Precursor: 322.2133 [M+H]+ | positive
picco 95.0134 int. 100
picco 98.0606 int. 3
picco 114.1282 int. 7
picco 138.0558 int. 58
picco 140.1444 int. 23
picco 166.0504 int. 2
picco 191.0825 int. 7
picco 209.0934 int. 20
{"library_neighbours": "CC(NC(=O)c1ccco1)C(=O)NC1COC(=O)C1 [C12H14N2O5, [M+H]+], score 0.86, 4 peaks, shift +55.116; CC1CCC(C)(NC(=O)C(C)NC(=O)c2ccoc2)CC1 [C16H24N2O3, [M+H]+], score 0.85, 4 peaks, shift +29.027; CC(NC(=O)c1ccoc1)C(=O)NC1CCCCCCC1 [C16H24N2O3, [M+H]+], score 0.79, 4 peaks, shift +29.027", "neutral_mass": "321.2052", "formula": "C17H27N3O3", "precursor_ion": "C17H28N3O3+", "fragments": "140.1444 C9H18N+, 138.0558 C7H8NO2+, 95.0134 C5H3O2+", "smiles": "CC(NC(=O)c1ccoc1)C(=O)NCCN1CCCC(C)(C)C1", "instrument": "Bruker timsTOF Pro 2", "collision_energy": "40 eV", "ccs": "174.6"}
